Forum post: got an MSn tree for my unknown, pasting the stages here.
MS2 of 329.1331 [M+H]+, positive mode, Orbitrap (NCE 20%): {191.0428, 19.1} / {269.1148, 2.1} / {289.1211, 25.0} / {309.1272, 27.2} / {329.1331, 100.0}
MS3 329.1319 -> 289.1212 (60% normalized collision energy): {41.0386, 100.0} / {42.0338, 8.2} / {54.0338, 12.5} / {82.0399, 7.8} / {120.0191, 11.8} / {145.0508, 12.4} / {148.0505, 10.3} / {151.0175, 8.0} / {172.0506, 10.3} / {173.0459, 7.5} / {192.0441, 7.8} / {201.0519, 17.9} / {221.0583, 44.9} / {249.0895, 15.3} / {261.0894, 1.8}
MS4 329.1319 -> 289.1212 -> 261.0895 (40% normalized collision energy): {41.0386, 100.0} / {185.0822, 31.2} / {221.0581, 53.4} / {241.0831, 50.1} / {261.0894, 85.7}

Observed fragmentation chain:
C13H16F3N6O+ -(F2H2)-> C13H14FN6O+ -(C2H4)-> C11H10FN6O+
formula: C13H15F3N6O
smiles: n1nc(C)n(C2CC2)c1NC(=O)c1cn(CC)nc1C(F)(F)F
